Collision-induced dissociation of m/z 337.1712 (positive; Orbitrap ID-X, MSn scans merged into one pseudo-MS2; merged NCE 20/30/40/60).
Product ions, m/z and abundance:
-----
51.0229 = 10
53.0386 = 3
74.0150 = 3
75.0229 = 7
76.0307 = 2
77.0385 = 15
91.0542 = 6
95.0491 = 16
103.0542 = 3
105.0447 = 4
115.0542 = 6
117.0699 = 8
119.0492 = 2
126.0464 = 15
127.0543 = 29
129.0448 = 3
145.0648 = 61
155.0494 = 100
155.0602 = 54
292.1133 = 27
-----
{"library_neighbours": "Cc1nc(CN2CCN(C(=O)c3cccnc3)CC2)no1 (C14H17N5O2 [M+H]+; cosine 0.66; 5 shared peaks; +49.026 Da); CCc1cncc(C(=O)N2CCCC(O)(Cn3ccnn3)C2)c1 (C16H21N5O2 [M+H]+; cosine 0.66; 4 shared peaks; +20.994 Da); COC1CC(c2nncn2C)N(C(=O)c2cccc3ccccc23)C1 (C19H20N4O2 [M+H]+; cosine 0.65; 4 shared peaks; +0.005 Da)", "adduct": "[M+H]+", "formula": "C21H21FN2O", "fragments": "292.1133 C19H15FNO+, 155.0494 C11H7O+, 127.0543 C10H7+, 126.0464 C10H6+, 77.0385 C6H5+", "smiles": "CN(C)C(CNC(=O)c1ccc2ccccc2c1)c1ccc(F)cc1"}
